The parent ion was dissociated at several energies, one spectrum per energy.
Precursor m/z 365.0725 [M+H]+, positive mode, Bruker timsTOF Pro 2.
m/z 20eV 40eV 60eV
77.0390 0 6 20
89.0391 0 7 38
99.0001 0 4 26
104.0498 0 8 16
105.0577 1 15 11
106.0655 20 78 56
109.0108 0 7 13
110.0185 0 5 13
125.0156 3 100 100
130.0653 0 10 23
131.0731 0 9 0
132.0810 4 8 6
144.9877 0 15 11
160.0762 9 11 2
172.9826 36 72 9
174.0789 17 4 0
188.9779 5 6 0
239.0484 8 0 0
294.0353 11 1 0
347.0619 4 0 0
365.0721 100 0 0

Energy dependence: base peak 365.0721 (C17H18ClN2O3S+) at low CE -> 125.0156 (C7H6Cl+) at high CE.
Fragments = 174.0789 C10H10N2O+; 172.9826 C7H6ClOS+; 160.0762 C10H10NO+; 144.9877 C6H6ClS+; 130.0653 C9H8N+; 125.0156 C7H6Cl+; 110.0185 C6H6S+; 109.0108 C6H5S+
Formula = C17H17ClN2O3S
Smiles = Cc1cccc(S(=O)(=O)NC2CCN(c3ccccc3)C2=O)c1Cl
